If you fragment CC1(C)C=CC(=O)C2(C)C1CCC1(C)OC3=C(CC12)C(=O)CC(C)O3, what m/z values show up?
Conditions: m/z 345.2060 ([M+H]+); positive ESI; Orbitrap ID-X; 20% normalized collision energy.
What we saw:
345.206 <100%> / 205.159 <36%> / 217.159 <15%> / 187.148 <14%> / 327.196 <5%> / 141.055 <3%> / 161.132 <2%>
